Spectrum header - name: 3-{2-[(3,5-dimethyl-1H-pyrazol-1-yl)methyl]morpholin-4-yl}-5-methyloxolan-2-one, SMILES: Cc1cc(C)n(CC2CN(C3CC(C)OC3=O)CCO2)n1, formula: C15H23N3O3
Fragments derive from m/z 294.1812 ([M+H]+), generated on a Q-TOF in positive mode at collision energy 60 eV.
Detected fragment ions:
+++ (30-100%): [109.0767 123.0921 135.0923 153.1029]
++ (5-30%): [72.0454 79.0552 80.0503 82.0660 84.0454 94.0657 95.0610 97.0765 100.0397 108.0687 112.0766 151.0875]
Collision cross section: 162.9
